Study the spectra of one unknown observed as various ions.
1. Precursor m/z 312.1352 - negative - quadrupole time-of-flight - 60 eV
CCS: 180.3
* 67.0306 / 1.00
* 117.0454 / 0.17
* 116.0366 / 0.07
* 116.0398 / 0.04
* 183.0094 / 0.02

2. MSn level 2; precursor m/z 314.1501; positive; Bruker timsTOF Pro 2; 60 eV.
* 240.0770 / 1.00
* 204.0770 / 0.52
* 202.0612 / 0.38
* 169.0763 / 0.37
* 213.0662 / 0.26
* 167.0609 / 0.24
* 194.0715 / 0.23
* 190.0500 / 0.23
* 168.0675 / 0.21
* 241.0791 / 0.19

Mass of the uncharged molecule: 313.1425 from 312.1352 as [M-H]-; 313.1428 from 314.1501 as [M+H]+.
- Neutral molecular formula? C17H19N3O3
- Formula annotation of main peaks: from the [M+H]+ precursor, 240.0770 C13H10N3O2+, 213.0662 C12H9N2O2+, 204.0770 C10H10N3O2+, 202.0612 C10H8N3O2+, 169.0763 C11H9N2+
- Any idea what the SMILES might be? CCOC(=O)c1ccc(-n2ccnc2)c(NC(=O)C2CCC2)c1
